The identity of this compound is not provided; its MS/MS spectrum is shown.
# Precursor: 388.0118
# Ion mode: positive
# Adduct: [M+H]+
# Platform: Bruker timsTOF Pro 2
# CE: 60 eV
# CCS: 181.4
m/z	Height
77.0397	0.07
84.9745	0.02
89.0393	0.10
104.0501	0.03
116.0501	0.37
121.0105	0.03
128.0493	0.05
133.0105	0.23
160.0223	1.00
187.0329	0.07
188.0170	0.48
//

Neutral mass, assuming [M+H]+: 388.0118 - 1.0073 = 387.0045 Da.
The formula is C17H14BrN3OS (+1.1 ppm, RDBE 12).
Subformula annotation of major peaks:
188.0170 C10H6NOS+, loss of C7H9BrN2
187.0329 C10H7N2S+, loss of C7H8BrNO
160.0223 C9H6NS+, loss of C8H9BrN2O
77.0397 C6H5+, loss of C11H10BrN3OS; phenyl
The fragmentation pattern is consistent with CCN(C(=O)c1csc(-c2ccccc2)n1)c1ccc(Br)cn1, formula C17H14BrN3OS.
